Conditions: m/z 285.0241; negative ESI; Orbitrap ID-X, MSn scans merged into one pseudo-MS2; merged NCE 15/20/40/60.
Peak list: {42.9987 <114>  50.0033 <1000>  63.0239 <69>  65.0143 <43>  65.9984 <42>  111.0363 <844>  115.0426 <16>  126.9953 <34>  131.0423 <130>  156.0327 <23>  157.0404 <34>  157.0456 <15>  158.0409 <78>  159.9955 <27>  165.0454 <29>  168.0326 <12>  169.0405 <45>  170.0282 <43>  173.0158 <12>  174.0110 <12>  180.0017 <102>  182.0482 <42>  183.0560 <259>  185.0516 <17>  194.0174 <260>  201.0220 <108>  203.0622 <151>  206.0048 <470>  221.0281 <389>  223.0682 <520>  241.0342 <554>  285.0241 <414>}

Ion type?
[M-H]-
Mass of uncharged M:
286.0321
Neutral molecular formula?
C12H9ClF2N2O2
Main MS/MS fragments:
241.0342 C11H8ClF2N2-; 221.0281 C11H7ClFN2-; 203.0622 C11H8FN2O-; 201.0220 C11H6ClN2-; 183.0560 C11H7N2O-; 169.0405 C10H5N2O-; 131.0423 C5H5F2N2-; 111.0363 C5H4FN2-
Canonical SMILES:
Cc1nn(-c2ccccc2Cl)c(C(F)F)c1C(=O)O
